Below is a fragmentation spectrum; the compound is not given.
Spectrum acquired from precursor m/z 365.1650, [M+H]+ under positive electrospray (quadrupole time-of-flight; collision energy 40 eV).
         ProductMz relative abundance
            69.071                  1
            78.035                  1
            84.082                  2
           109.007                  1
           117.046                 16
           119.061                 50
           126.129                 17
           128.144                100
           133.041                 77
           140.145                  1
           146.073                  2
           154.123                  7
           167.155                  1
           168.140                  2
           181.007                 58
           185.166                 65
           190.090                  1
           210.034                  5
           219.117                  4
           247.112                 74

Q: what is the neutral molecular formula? C17H24N4O3S. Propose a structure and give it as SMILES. CCCC1CCCN(C(=O)CNS(=O)(=O)c2c[nH]c3ncccc23)C1.
